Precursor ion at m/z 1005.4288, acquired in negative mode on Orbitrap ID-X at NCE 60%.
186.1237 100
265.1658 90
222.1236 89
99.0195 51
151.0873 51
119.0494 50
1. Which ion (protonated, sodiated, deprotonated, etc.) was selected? [M-H]-
2. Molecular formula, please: C43H66N12O12S2
3. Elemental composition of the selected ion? C43H65N12O12S2-
4. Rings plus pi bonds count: 17
5. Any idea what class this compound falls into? Organic acids and derivatives > Carboxylic acids and derivatives > Amino acids, peptides, and analogues
6. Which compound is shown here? oxystin
7. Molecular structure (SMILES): CCC(C)C1NC(=O)C(Cc2ccc(O)cc2)NC(=O)C(N)CSSCC(C(=O)N2CCCC2C(=O)NC(CC(C)C)C(=O)NCC(N)=O)NC(=O)C(CC(N)=O)NC(=O)C(CCC(N)=O)NC1=O
